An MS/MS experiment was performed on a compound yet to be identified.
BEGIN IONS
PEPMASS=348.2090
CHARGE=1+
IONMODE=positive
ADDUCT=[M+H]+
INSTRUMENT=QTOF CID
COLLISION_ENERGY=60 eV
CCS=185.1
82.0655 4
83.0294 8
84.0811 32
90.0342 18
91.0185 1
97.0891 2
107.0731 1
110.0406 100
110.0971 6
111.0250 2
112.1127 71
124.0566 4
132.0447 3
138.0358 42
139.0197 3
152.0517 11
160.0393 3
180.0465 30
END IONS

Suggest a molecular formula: C19H26FN3O2. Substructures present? amide, tertiary amine, benzene ring, piperidine, aryl fluoride. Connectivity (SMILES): CCN1CCC(N(C(=O)c2ccc(F)c(NC(C)=O)c2)C2CC2)CC1.
